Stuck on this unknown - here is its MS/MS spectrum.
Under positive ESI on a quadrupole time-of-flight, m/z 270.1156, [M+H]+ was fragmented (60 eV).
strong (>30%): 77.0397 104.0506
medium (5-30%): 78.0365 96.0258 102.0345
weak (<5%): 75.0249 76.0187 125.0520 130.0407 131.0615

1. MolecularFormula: C14H12FN5
2. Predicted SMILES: Fc1cccnc1NCc1ccc(-n2cncn2)cc1
